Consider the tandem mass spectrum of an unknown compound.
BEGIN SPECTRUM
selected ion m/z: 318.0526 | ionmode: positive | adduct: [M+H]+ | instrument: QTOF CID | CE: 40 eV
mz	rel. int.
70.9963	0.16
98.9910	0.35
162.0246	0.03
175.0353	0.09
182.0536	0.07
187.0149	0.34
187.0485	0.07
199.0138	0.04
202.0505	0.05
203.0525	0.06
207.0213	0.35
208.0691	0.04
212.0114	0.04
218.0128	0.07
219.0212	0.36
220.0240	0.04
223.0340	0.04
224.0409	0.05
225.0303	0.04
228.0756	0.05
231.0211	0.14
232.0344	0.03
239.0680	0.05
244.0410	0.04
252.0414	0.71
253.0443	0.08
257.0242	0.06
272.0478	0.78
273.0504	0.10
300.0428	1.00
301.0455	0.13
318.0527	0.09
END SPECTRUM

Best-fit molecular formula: C12H10F3N3O2S
Which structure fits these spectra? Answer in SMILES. Cc1sc(C=Cc2cc(C(F)(F)F)nn2C)nc1C(=O)O
